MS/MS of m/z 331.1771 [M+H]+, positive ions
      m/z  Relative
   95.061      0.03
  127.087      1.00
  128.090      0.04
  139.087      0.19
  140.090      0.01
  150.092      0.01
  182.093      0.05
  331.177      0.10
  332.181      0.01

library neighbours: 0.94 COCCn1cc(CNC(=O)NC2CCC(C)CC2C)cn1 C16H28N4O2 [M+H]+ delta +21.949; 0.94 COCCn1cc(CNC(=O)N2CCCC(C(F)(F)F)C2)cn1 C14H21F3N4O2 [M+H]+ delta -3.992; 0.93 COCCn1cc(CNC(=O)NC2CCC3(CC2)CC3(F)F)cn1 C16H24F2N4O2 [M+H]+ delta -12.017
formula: C17H22N4O3
fragments: 182.093 C8H12N3O2+; 139.087 C7H11N2O+; 127.087 C6H11N2O+
smiles: COCCn1cc(CNC(=O)NC2COc3ccccc3C2)cn1
name: 1-(3,4-dihydro-2H-1-benzopyran-3-yl)-3-{[1-(2-methoxyethyl)-1H-pyrazol-4-yl]methyl}urea
instrument: Bruker timsTOF Pro 2
collision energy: 20 eV
ccs: 186.2
